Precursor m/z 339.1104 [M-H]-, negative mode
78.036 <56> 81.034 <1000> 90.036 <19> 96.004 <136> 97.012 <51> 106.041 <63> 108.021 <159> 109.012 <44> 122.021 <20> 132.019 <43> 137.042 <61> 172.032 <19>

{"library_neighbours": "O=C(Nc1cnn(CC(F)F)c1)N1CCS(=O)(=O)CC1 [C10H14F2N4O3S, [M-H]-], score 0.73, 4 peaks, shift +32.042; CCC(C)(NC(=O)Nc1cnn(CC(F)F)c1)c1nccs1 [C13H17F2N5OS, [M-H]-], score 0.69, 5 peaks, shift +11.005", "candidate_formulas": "C15H18F2N4OS (+2.2 ppm), C11H18F2N4O6 (-5.2 ppm), C11H25N4O2PS2 (+5.9 ppm), C13H22ClFN2O5 (-7.2 ppm); 72 CHNOPSFCl formulas within 10 ppm", "formula": "C15H18F2N4OS", "smiles": "CCC1c2ccsc2CCN1C(=O)Nc1ccn(CC(F)F)n1", "instrument": "Bruker timsTOF Pro 2", "collision_energy": "60 eV", "ccs": "183.6"}
